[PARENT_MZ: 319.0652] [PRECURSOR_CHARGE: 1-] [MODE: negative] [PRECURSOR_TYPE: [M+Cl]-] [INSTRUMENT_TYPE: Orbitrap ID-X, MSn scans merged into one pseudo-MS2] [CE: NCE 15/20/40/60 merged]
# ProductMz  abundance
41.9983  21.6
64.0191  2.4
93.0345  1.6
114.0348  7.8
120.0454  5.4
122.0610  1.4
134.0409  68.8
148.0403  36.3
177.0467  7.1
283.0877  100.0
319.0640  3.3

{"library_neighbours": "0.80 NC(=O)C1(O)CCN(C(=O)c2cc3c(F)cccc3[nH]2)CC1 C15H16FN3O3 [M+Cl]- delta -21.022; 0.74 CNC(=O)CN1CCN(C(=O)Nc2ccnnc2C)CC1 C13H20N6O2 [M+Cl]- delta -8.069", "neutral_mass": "284.0961", "candidate_formulas": "C16H13FN2O2 (-1.1 ppm), C10H21ClN2O3S (-1.2 ppm), C9H13FN8S (-3.5 ppm), C18H17ClO (-3.5 ppm), C12H22Cl2O3 (+4.2 ppm); 18 CHNOPSFCl formulas within 5 ppm", "formula": "C16H13FN2O2", "groups": "amide, phenol, benzene ring, indole, aryl fluoride", "smiles": "O=C(NCc1cccc(O)c1)c1cc2cc(F)ccc2[nH]1"}
